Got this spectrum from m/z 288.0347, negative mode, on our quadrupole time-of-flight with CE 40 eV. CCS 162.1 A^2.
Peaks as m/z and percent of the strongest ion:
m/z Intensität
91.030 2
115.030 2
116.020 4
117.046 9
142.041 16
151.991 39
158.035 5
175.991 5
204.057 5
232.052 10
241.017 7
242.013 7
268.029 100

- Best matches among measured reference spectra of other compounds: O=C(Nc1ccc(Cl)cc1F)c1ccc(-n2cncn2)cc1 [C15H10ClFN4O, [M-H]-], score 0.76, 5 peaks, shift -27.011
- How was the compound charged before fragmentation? [M-H]-
- what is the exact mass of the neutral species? 289.0418
- Formula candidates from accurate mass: C14H9ClFN3O (+0.5 ppm), C12H5F2N5O2 (+2.9 ppm), C6H7F4N5O4 (-5.0 ppm), C14H12ClN3S (-7.2 ppm); 46 CHNOPSFCl formulas within 10 ppm
- MolecularFormula: C14H9ClFN3O
- Write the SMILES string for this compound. c1cc(Cl)cc(NC(=O)c2ccc3nccn3c2)c1F
